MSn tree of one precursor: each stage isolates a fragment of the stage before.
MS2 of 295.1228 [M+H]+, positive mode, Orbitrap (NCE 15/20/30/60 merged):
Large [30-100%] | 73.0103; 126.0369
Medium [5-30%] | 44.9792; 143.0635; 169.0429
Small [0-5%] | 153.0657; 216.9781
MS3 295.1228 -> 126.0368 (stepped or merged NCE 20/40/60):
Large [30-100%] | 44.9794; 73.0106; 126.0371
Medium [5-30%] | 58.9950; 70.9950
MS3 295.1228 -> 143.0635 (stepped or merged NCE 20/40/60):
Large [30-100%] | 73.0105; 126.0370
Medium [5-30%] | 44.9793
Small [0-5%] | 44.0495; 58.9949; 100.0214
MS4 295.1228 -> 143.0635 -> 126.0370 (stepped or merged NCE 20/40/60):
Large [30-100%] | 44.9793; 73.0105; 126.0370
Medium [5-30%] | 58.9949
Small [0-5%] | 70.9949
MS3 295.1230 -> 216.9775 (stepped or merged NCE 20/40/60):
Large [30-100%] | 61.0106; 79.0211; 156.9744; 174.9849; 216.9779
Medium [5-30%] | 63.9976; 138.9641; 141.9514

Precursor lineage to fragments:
C13H19N4O2S+ -(C7H11N3O2)-> C6H8NS+
C13H19N4O2S+ -(C7H8N2O2)-> C6H11N2S+ -(H3N)-> C6H8NS+
Provide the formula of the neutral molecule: C13H18N4O2S
Resolved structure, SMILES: CCc1onc(C)c1NC(=O)NC(C)c1ncc(C)s1
